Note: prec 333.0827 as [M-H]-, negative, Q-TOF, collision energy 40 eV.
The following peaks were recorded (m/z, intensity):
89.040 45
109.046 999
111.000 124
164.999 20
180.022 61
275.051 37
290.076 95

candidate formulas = C19H20Cl2O (+2.6 ppm), C14H14N4O6 (-4.1 ppm), C17H16ClFN2O2 (+4.6 ppm), C15H12F2N4O3 (+6.7 ppm); 88 CHNOPSFCl formulas within 10 ppm
formula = C17H16ClFN2O2
fragments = 290.076 C16H14ClFNO-; 275.051 C15H11ClFNO-; 180.022 C9H7ClNO-; 111.000 C6H4Cl-; 109.046 C7H6F-; 89.040 C7H5-
smiles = Cc1ccc(F)cc1C(=O)NC(C)(C(N)=O)c1cccc(Cl)c1
